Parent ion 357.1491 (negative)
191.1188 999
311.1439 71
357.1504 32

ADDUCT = [M+HCOO]-
FORMULA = C15H24N2O3S
PRECURSOR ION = C16H25N2O5S-
FRAGMENTS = 311.1439 C15H23N2O3S-; 191.1188 C11H15N2O-
GROUPS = sulfone, urea, benzene ring
SMILES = C(CNC(=O)NC(C)c1cc(C)cc(C)c1)S(=O)(=O)CC
INSTRUMENT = Bruker timsTOF Pro 2
COLLISION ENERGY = 20 eV
CCS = 186.8
